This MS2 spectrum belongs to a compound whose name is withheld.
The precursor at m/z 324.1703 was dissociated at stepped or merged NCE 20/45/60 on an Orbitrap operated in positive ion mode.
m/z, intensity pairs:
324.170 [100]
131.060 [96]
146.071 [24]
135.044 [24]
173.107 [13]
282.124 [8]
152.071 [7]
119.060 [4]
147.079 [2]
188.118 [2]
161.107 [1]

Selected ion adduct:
[M+H]+
Theoretical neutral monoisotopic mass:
323.1634
Any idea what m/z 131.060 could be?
C8H7N2+
Anyone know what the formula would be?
C19H21N3O2
Candidate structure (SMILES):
C(NC(=O)c1ccccc1OC)c1ccc2c(c1)ncn2C(C)C
Name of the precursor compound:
2-METHOXY-N-{[1-(PROPAN-2-YL)-1H-1,3-BENZODIAZOL-5-YL]METHYL}BENZAMIDE
